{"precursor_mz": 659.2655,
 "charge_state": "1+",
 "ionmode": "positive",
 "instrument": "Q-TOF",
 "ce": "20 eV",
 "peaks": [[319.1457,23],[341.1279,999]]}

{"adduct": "[2M+Na]+", "formula": "C17H19FN2O3"}
